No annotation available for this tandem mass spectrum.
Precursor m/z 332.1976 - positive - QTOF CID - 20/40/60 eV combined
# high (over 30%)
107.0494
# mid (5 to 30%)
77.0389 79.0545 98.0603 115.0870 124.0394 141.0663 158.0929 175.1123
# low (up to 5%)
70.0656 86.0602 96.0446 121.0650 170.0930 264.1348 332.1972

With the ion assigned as [M+H]+, the free molecule has mass 332.1976 - 1.0073 = 331.1903.
With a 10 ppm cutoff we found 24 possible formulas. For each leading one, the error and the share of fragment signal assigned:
C11H25N9OS +0.1 ppm, 93%
C18H25N3O3 +2.2 ppm, 100%
C12H26N7O2P +5.3 ppm, 100%
C11H22FN9O2 +6.9 ppm, 100%
C13H23F2N7O -8.7 ppm, 91%
Fragment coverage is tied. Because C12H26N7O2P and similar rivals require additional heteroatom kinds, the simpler C18H25N3O3 is chosen (+2.2 ppm; RDBE 8).
Key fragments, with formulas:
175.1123 C12H15O+, loss of C6H11N3O2
158.0929 C6H12N3O2+, loss of C12H14O
141.0663 C6H9N2O2+, loss of C12H17NO
107.0494 C7H7O+, loss of C11H19N3O2
98.0603 C5H8NO+, loss of C13H18N2O2
The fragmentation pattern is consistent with NC(=O)C1CCN(C(=O)NCc2ccccc2OC2CCCC2)C1, formula C18H25N3O3.
